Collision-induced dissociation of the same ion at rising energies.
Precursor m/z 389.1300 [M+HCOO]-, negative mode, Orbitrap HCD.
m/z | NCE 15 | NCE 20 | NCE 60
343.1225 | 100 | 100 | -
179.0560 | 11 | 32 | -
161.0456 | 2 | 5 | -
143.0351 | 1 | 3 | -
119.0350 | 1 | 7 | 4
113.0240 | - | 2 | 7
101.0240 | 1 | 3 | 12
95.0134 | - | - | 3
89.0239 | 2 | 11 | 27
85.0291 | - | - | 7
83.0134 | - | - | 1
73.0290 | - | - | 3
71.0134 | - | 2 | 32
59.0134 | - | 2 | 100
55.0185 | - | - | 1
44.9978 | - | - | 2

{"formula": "C12H24O11", "smiles": "OC(CO)C(O)C(OC1OC(CO)C(O)C(O)C1O)C(O)CO", "reported_from": "Helianthus annuus"}
